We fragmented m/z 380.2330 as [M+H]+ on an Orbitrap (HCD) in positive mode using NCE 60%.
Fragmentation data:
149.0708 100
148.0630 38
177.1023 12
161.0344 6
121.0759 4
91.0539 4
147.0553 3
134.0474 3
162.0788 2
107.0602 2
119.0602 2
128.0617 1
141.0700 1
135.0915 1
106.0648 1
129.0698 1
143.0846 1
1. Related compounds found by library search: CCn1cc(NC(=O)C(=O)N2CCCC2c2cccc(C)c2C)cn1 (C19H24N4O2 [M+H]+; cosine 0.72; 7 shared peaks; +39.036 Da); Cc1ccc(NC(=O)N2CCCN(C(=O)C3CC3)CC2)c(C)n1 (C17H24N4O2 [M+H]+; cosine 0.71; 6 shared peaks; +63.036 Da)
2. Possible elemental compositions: C23H29N3O2 (-0.7 ppm), C15H33N5O4S (+1.0 ppm), C18H32F3N3S (-3.1 ppm), C17H35Cl2N5 (-3.2 ppm); 16 CHNOPSFCl formulas within 5 ppm
3. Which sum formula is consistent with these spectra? C23H29N3O2
4. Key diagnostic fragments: 91.0539 = benzyl/tropylium
5. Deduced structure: C1CC2(CCO1)CN(C(=O)Nc1ccccc1N(C)CC)C2c1ccccc1
